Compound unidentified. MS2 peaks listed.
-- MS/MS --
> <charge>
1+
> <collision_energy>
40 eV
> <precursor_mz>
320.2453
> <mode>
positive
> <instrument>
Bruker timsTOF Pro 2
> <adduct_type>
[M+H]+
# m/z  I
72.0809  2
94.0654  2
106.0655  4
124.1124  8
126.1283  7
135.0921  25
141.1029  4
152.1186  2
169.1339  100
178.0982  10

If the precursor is [M+H]+, then M = 320.2453 - 1.0073 = 319.2380 Da.
7 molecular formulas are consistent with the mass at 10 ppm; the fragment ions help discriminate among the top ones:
C14H30FN5O2 -1.0 ppm, 74%
C17H29N5O +2.5 ppm, 100%
C15H34N3O2P -2.6 ppm, 74%
Formula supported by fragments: C17H29N5O, +2.5 ppm, RDBE 6.
Key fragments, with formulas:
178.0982 C9H12N3O+, loss of C8H18N2
169.1339 C9H17N2O+, loss of C8H13N3
135.0921 C8H11N2+, loss of C9H19N3O
126.1283 C8H16N+, loss of C9H14N4O
124.1124 C8H14N+, loss of C9H16N4O
Substructures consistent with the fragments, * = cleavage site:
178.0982 *C(=O)NCc1cccc(N(C)C)n1
169.1339 *C(=O)NCC1CCCN(CC)C1
135.0921 *Cc1cccc(N(C)C)n1
126.1283 *CC1CCCN(CC)C1
The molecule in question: 1-{[6-(dimethylamino)pyridin-2-yl]methyl}-3-[(1-ethylpiperidin-3-yl)methyl]urea (C17H29N5O), SMILES c1(N(C)C)cccc(CNC(=O)NCC2CCCN(CC)C2)n1.
Caveat: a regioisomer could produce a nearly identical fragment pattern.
